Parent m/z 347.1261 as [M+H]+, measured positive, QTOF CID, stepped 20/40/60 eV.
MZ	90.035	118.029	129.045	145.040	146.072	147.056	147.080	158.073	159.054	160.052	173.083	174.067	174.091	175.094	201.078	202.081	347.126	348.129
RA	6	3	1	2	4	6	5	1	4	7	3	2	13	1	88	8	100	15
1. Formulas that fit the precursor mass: C18H14N6O2 (+2.9 ppm), C18H22N2OS2 (+4.2 ppm), C16H24Cl2N2O2 (-7.7 ppm); 87 CHNOPSFCl formulas within 10 ppm
2. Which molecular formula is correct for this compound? C18H14N6O2
3. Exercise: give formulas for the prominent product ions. 201.078 C10H9N4O+, 160.052 C8H6N3O+, 90.035 C6H4N+
4. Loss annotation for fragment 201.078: C8H6N2O
5. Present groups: amide; benzene ring; pyridine
6. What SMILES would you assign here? Cn1cnnc1-c1cccc(NC(=O)c2cc(-c3cccnc3)on2)c1
